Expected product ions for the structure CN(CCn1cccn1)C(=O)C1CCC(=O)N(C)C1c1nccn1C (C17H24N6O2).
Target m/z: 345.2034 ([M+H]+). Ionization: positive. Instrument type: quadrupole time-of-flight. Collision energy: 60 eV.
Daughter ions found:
|m/z (Th)|Int.|Ion|
|---|---|---|
|81.0446|3.8|C4H5N2+|
|83.0606|16.6|C4H7N2+|
|84.0445|12.5|C4H6NO+|
|95.0606|41.8|C5H7N2+|
|96.0447|9.3|C5H6NO+|
|109.0758|5.2|C6H9N2+|
|110.0603|14.6|C6H8NO+|
|118.0529|7.6|C7H6N2+|
|119.0601|4.9|C7H7N2+|
|120.0683|10.0|C7H8N2+|
|121.0761|14.1|C7H9N2+|
|124.0874|9.1|C6H10N3+|
|132.0676|4.5|C8H8N2+|
|133.0763|100.0|C8H9N2+|
|135.0923|15.5|C8H11N2+|
|138.0553|38.7|C7H8NO2+|
|153.1022|17.7|C8H13N2O+|
|161.0713|29.8|C9H9N2O+|
|189.0662|10.5|C10H9N2O2+|
|195.1126|9.0|C10H15N2O2+|
Ion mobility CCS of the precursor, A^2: 174.4
